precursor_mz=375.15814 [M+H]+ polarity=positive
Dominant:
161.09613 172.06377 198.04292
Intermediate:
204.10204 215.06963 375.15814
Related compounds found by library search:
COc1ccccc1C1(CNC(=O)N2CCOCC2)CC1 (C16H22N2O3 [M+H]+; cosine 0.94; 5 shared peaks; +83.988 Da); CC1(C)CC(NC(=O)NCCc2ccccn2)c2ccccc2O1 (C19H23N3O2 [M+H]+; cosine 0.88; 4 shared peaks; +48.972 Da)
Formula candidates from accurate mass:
C14H28F2N2O3S2 (-0.2 ppm), C19H23ClN4O2 (-0.2 ppm), C9H20F6N6O3 (+2.0 ppm), C16H23F5O4 (-2.1 ppm), C15H21F3N6S (+2.2 ppm); 48 CHNOPSFCl formulas within 5 ppm
Best-fit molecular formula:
C19H23ClN4O2
Exercise: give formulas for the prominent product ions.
198.04292 C8H9ClN3O+, 172.06377 C7H11ClN3+, 161.09613 C11H13O+
Annotation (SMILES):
COc1ccccc1C1(CNC(=O)N2CCC(n3cc(Cl)cn3)C2)CC1
Which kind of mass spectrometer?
Orbitrap ID-X
Collision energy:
20% (normalized)
